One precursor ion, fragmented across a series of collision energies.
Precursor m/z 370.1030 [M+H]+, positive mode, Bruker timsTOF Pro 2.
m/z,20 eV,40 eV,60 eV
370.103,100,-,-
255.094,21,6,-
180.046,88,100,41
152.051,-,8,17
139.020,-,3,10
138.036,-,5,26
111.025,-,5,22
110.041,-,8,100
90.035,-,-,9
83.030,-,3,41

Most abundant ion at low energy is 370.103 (C19H17FN3O2S+); at high energy it is 110.041 (C6H5FN+).
1. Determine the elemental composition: C19H16FN3O2S
2. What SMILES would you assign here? N(C(C)=O)c1ccc(F)c(C(=O)N(c2ccccc2)c2nc(C)cs2)c1
